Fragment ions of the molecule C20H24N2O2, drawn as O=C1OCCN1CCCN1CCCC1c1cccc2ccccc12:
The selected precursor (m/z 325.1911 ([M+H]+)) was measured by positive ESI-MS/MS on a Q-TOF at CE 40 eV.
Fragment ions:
84.081 | 3
100.040 | 64
128.071 | 100
141.070 | 11
153.070 | 13
155.086 | 3
165.070 | 32
166.078 | 79
179.086 | 6
181.102 | 80
183.113 | 5
325.192 | 3
